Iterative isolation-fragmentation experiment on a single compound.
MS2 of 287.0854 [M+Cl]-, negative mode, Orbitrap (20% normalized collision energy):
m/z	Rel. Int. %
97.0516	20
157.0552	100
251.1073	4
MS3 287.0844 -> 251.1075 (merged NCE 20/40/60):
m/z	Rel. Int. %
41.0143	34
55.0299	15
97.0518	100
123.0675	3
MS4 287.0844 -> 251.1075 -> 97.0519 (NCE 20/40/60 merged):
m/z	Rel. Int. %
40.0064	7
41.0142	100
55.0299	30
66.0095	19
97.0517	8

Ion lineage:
C10H16ClN6S- -(ClH)-> C10H15N6S- -(C7H10N2S)-> C3H5N4-
Best-fit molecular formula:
C10H16N6S
Compound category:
Imidazoles
Putative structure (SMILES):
CN=C(NC#N)NCCSCc1nc[nH]c1C
What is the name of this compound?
cimetidine
